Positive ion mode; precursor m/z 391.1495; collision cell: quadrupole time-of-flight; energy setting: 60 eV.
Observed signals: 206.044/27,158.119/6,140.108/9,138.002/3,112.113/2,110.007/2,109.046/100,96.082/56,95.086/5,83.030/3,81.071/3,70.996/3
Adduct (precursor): [M+H]+
m/z 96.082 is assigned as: C6H10N+
Neutral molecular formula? C20H23FN2O3S
Equivalents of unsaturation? 10
Structure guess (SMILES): C(c1ccc(F)cc1)c1nc(CC(=O)N2CCCC(CCC(=O)O)C2)cs1
